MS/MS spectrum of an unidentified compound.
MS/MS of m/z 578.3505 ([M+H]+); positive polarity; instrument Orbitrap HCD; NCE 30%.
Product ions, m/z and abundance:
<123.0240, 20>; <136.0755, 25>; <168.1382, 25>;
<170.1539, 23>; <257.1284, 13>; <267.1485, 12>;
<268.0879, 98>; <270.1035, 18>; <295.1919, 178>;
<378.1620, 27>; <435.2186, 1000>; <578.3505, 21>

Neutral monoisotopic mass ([M+H]+): 578.3505 - 1.0073 = 577.3432 Da
Formula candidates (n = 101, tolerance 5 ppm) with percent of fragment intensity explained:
C34H48N3O3P -0.2 ppm, 99%
C35H48ClN3O2 -0.5 ppm, 99%
C33H44FN5O3 +0.7 ppm, 100%
C33H52FNO2S2 +1.5 ppm, 90%
C30H48ClF4N3O +1.8 ppm, 90%
The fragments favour C33H44FN5O3 (+0.7 ppm; RDBE 14).
Proposed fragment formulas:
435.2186 C25H28FN4O2+, loss of C8H17NO
295.1919 C18H23N4+, loss of C15H22FNO3
268.0879 C15H11FN3O+, loss of C18H34N2O2
Parts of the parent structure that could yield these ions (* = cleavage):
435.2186 *Cc1ccc2nc(NC(=O)c3ccc(F)cc3)n(C3CCC(C(=O)NC(C)C)CC3)c2c1
268.0879 *Cc1ccc2nc(NC(=O)c3ccc(F)cc3)n(*)c2c1
Compound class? Benzene and substituted derivatives / Benzoic acids and derivatives
The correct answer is Belizatinib, C33H44FN5O3, SMILES CC(C)NC(=O)C1CCC(n2c(NC(=O)c3ccc(F)cc3)nc3ccc(CN4CCC(C(C)(C)O)CC4)cc32)CC1.
